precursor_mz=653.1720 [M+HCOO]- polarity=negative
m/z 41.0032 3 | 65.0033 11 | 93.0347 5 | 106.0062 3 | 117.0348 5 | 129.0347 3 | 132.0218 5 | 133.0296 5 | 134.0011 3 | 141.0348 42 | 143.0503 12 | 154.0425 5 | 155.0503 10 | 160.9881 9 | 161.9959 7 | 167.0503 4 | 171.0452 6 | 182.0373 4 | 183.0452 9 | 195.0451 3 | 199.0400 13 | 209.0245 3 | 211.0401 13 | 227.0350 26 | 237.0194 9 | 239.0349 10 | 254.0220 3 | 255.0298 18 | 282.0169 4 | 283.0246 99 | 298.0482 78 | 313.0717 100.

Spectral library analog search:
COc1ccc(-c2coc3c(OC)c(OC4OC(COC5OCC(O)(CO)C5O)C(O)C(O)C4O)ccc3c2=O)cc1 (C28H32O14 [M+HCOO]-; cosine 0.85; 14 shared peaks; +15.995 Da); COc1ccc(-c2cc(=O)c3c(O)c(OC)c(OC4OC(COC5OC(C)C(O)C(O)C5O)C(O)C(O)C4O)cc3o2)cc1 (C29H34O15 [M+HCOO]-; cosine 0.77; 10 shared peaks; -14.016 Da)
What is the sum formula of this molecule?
C28H32O15
Main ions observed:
313.0717 C17H13O6-, 298.0482 C16H10O6-, 93.0347 C6H5O-, 65.0033 C4HO-
What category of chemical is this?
Phenylpropanoids and polyketides > Isoflavonoids
NP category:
Shikimates and Phenylpropanoids > Isoflavonoids
Propose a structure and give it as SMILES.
c1cc(-c2coc3cc(OC4OC(COC5OCC(O)C(O)C5O)C(O)C(O)C4O)c(OC)c(O)c3c2=O)ccc1OC
Structure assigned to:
Kakkalide
Which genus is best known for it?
Pueraria
MS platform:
Orbitrap ID-X, MSn scans merged into one pseudo-MS2
Energy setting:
merged NCE 15/20/40/60
